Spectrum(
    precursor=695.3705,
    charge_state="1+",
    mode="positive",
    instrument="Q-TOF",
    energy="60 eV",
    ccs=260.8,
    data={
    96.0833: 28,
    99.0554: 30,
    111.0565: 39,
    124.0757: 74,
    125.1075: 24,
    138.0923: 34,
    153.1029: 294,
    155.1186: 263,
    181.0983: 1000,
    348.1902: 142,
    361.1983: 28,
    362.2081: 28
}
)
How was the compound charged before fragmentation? [2M+H]+
Formula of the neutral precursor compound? C16H24F3N3O2
Which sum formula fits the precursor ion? C32H49F6N6O4+
Substructures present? lactam, urea, piperidine, trifluoromethyl
Which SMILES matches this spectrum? CN1CC2C(CCCN2C(=O)NC(C2CCCC2)C(F)(F)F)C1=O
